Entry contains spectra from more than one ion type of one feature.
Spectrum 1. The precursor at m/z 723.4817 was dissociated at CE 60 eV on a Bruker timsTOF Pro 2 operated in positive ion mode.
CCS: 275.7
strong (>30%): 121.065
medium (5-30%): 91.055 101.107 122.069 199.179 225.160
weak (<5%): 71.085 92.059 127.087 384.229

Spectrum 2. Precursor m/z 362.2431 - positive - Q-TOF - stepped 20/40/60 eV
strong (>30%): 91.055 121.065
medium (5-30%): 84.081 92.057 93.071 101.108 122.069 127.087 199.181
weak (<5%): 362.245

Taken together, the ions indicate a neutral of 361.2372 from 723.4817 as [2M+H]+; 361.2358 from 362.2431 as [M+H]+.
Formula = C20H31N3O3
Fragments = from the [2M+H]+ precursor, 225.160 C12H21N2O2+; 199.179 C11H23N2O+; 121.065 C8H9O+; 101.107 C5H13N2+; 91.055 C7H7+
Name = 3-[1-(2-ethylbutanoyl)piperidin-4-yl]-1-[(2-methoxyphenyl)methyl]urea
Smiles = CCC(CC)C(=O)N1CCC(NC(=O)NCc2ccccc2OC)CC1
